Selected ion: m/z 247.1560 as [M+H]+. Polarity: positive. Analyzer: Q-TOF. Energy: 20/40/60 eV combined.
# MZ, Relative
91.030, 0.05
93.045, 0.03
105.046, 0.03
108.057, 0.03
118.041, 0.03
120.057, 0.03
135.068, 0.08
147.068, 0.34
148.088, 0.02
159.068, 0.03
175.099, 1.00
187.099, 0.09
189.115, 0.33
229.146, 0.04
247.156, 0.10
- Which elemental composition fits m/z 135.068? C6H7N4+
- Suggest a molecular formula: C13H18N4O
- RDBE: 7
- SMILES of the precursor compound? Cc1cc(C#N)nc(N(CCCCO)C2CC2)n1
